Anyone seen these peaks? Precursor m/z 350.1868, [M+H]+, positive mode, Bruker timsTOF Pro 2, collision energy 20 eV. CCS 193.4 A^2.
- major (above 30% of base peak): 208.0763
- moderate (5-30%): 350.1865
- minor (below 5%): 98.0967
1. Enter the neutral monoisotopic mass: 349.1790
2. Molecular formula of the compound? C21H23N3O2
3. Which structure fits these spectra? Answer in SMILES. c1ccc(C(NC(=O)CN(CC)C2CC2)c2cc3ccccc3o2)cn1
